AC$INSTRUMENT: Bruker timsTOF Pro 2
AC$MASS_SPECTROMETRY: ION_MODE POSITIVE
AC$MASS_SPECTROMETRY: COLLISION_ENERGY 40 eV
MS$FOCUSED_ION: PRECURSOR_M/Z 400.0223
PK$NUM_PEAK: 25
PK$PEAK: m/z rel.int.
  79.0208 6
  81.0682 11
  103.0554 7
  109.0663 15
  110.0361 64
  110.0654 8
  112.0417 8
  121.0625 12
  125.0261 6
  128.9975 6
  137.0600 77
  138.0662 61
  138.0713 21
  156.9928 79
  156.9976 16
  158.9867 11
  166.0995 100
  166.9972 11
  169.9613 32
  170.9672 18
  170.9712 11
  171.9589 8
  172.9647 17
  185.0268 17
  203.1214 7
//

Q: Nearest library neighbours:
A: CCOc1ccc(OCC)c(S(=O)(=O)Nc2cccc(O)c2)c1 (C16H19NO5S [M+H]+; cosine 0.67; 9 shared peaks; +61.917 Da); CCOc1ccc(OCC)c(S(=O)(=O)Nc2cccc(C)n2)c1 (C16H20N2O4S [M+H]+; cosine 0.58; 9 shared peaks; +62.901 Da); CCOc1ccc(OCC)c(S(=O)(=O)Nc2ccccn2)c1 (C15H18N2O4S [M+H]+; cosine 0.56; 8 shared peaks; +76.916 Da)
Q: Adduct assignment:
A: [M+H]+
Q: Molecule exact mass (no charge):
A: 399.0140
Q: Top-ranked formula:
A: C16H18BrNO4S
Q: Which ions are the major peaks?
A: 185.0268 C8H9O3S+; 169.9613 C6H5BrN+; 166.0995 C10H14O2+; 138.0662 C8H10O2+; 137.0600 C8H9O2+; 109.0663 C7H9O+; 103.0554 C8H7+
Q: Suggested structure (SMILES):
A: CCOc1ccc(OCC)c(S(=O)(=O)Nc2ccc(Br)cc2)c1
